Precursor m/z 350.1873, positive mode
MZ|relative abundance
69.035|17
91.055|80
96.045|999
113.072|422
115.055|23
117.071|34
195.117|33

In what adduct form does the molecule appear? [M+H]+
Monoisotopic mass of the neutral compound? 349.1790
Candidate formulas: C21H23N3O2 (+2.9 ppm), C17H29ClFNO3 (-5.7 ppm), C26H23N (-8.7 ppm); 38 CHNOPSFCl formulas within 10 ppm
Which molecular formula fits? C21H23N3O2
Which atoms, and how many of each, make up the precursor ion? C21H24N3O2+
Diagnostic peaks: 91.055 = benzyl/tropylium
Does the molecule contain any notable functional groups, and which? urea; benzene ring
Translate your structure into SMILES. Cc1ocnc1CNC(=O)NC(C)C(c1ccccc1)c1ccccc1
Identified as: 1-(1,1-diphenylpropan-2-yl)-3-[(5-methyl-1,3-oxazol-4-yl)methyl]urea
Instrument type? Bruker timsTOF Pro 2
CE: 20/40/60 eV combined
CCS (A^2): 182.2
